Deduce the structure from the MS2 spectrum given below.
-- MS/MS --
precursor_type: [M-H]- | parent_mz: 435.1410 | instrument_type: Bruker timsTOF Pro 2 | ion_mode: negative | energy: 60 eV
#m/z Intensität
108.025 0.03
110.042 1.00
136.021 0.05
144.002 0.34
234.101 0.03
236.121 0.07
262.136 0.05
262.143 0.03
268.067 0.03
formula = C21H23ClF2N4O2
groups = amide; tertiary amine; benzene ring; piperazine; aryl fluoride; aryl chloride
smiles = CC(C(=O)Nc1ccc(F)cc1Cl)N1CCN(CC(=O)Nc2cccc(F)c2)CC1
